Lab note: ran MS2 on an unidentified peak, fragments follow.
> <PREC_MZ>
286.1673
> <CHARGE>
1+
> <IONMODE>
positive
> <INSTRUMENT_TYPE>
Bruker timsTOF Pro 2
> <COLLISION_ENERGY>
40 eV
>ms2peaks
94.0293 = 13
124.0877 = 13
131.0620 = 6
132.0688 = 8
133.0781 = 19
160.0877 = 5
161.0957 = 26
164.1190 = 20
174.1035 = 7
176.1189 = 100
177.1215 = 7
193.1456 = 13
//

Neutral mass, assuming [M+H]+: 286.1673 - 1.0073 = 285.1600 Da.
Neutral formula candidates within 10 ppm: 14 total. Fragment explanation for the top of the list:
C12H20FN5O2 -0.3 ppm, 95%
C15H19N5O +3.7 ppm, 97%
C12H23N5OS -8.1 ppm, 93%
Equal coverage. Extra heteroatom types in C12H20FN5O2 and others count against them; C15H19N5O stands (+3.7 ppm, RDBE 9).
Fragment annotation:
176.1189 C10H14N3+, loss of C5H6N2O
164.1190 C9H14N3+, loss of C6H6N2O
133.0781 C8H9N2+, loss of C7H11N3O
124.0877 C6H10N3+, loss of C9H10N2O
94.0293 C5H4NO+, loss of C10H16N4
The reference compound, CN(C)c1ccc(C2CCCN2C(=O)c2cc[nH]c2)nn1, has the formula C15H19N5O.
